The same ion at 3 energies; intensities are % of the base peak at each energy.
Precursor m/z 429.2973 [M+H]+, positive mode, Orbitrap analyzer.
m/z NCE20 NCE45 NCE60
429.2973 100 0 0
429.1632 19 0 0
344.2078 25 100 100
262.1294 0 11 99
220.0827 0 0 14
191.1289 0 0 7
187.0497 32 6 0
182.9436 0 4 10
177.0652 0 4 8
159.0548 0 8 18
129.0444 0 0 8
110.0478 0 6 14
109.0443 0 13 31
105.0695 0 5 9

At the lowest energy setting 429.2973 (C23H37N6O2+) is the base peak; at the highest, 344.2078 (C18H26N5O2+) is.
Fragments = 344.2078 C18H26N5O2+, 262.1294 C12H16N5O2+, 220.0827 C9H10N5O2+
Formula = C23H36N6O2
Smiles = Cn1c(=O)n(CCN2CCCCC2)c(=O)c2c1nc1n2CC(C)CN1C1CCCCC1
